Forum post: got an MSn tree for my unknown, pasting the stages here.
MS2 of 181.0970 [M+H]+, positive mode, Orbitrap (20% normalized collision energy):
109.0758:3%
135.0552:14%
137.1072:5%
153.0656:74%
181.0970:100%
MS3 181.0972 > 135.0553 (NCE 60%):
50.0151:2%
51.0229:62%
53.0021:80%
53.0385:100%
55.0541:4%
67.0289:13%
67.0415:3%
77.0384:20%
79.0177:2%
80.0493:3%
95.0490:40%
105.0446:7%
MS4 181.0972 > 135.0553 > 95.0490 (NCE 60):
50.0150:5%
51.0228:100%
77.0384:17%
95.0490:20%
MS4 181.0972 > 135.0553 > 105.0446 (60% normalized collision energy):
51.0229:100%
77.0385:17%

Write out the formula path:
C9H13N2O2+ -(C2H6O)-> C7H7N2O+ -(CN2)-> C6H7O+
C9H13N2O2+ -(C2H6O)-> C7H7N2O+ -(CH2O)-> C6H5N2+
- Write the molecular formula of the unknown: C9H12N2O2
- What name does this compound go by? 3-cyclopropyl-1-ethyl-1H-pyrazole-5-carboxylic acid
- In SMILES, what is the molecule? CCn1nc(C2CC2)cc1C(=O)O
